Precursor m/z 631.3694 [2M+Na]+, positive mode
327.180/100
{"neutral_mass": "304.1899", "formula": "C16H24N4O2", "precursor_ion": "C32H48N8NaO4+", "fragments": "327.180 C16H24N4NaO2+", "instrument": "Bruker timsTOF Pro 2", "collision_energy": "stepped 20/40/60 eV", "ccs": "257.1"}
